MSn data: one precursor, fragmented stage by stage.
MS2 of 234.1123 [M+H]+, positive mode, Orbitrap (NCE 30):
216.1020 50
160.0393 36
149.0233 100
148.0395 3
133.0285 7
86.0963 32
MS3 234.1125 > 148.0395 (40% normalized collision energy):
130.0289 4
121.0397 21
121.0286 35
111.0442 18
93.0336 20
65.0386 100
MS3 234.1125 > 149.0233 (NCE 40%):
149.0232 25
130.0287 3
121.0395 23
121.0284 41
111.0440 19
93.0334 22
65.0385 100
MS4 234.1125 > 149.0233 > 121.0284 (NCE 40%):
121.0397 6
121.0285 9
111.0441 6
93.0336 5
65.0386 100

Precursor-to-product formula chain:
C13H16NO3+ -(C5H10O)-> C8H6NO2+
C13H16NO3+ -(C5H11N)-> C8H5O3+ -(CO)-> C7H5O2+
Based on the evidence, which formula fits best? C13H15NO3
What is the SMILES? O=C(O)c1ccccc1C(=O)N1CCCCC1
